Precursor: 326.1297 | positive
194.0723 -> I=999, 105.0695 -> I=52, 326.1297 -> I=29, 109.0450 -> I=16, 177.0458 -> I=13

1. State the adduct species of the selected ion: [M+H]+
2. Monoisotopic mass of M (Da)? 325.1227
3. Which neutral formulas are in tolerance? C8H14F3N9O2 (+0.5 ppm), C18H16FN3O2 (-0.7 ppm), C13H19F4N3S (-3.6 ppm); 24 CHNOPSFCl formulas within 5 ppm
4. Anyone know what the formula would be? C18H16FN3O2
5. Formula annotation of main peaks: 194.0723 C9H9FN3O+, 105.0695 C8H9+
6. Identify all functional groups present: amide; benzene ring; aryl fluoride
7. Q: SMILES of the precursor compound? Cc1ccc(CC(=O)Nc2nnc(Cc3ccc(F)cc3)o2)cc1
8. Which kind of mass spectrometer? Orbitrap ID-X
9. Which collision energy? NCE 20%
